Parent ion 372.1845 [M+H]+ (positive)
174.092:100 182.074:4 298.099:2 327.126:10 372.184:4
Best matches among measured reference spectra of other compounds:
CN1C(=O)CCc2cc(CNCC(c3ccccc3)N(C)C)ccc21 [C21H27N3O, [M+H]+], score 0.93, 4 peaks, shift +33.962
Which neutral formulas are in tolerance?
C21H26ClN3O (+2.1 ppm), C12H27F2N7S2 (+9.4 ppm), C14H31FN3O3PS (-9.6 ppm); 55 CHNOPSFCl formulas within 10 ppm
State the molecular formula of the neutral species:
C21H26ClN3O
2D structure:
CN1C(=O)CCc2cc(CNCC(c3ccccc3Cl)N(C)C)ccc21
Instrument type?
Bruker timsTOF Pro 2
CE:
20 eV
CCS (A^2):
187.4
